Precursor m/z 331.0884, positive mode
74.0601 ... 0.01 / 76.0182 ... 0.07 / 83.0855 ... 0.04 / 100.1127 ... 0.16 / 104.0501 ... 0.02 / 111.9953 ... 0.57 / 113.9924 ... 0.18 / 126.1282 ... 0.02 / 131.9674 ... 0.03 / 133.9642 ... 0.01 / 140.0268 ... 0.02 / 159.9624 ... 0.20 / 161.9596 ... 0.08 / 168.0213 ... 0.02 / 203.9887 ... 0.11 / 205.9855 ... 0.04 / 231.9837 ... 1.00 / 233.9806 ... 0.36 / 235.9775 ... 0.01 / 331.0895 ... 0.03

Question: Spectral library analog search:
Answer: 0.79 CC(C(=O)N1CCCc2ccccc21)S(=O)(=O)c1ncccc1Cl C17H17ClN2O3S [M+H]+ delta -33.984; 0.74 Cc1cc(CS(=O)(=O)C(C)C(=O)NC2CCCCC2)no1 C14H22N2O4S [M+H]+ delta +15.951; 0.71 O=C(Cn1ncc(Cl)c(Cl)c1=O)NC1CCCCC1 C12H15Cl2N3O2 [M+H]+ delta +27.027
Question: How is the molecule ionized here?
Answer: [M+H]+
Question: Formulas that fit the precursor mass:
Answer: C14H19ClN2O3S (+1.9 ppm), C11H17ClF6O2 (-3.0 ppm), C18H19O2PS (-9.7 ppm); 85 CHNOPSFCl formulas within 10 ppm
Question: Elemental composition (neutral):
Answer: C14H19ClN2O3S
Question: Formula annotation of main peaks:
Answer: 231.9837 C8H7ClNO3S+; 203.9887 C7H7ClNO2S+; 159.9624 C5H3ClNOS+; 111.9953 C5H3ClN+; 100.1127 C6H14N+
Question: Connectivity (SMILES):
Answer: C1CCCC(NC(=O)C(C)S(=O)(=O)c2ncccc2Cl)C1
Question: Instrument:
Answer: Bruker timsTOF Pro 2
Question: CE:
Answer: 20/40/60 eV combined
Question: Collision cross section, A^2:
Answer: 174.4
